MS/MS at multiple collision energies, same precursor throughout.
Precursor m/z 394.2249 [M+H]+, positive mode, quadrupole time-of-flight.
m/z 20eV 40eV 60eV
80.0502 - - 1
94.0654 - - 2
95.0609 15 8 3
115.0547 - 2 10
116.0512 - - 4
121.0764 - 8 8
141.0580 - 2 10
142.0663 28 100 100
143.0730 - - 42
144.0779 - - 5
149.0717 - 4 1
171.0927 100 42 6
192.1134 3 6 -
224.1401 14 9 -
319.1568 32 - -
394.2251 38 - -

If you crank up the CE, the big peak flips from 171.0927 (C11H11N2+) to 142.0663 (C10H8N+).
Q: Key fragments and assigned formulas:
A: 319.1568 C19H19N4O+, 224.1401 C11H18N3O2+, 171.0927 C11H11N2+, 142.0663 C10H8N+, 95.0609 C5H7N2+
Q: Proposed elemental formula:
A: C22H27N5O2
Q: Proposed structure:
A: COCCN1C(=O)CC(CNCc2ccc3ncccc3c2)C1c1cnn(C)c1
